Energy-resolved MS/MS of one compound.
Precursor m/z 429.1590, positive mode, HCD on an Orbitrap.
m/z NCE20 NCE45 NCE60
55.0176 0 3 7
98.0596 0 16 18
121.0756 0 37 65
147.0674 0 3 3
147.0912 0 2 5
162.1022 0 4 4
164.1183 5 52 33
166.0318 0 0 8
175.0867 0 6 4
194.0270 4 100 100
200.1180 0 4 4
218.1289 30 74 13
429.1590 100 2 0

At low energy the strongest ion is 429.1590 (C21H25N4O4S+), but at high energy 194.0270 (C9H8NO2S+) outgrows it.
{"adduct": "[M+H]+", "fragments": "218.1289 C12H16N3O+; 194.0270 C9H8NO2S+; 164.1183 C9H14N3+; 121.0756 C7H9N2+; 98.0596 C5H8NO+", "formula": "C21H24N4O4S", "name": "1-METHYL-5-{3-OXO-3-[4-(PYRIDIN-2-YL)PIPERAZIN-1-YL]PROPANESULFONYL}-2,3-DIHYDRO-1H-INDOL-2-ONE", "smiles": "CN1C(=O)Cc2cc(S(=O)(=O)CCC(=O)N3CCN(c4ccccn4)CC3)ccc21"}
